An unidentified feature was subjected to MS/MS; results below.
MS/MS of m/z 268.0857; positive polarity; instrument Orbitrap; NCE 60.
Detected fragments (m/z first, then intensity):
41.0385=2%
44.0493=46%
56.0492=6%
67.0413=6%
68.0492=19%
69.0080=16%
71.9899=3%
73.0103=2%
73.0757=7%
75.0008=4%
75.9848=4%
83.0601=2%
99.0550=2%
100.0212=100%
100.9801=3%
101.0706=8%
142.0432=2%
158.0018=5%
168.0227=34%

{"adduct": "[M+H]+", "neutral_mass": "267.0790", "precursor_ion": "C10H14N5O2S+", "formula": "C10H13N5O2S", "smiles": "O=C(Nc1nc(C2CC2)ns1)NC1CCNC1=O"}
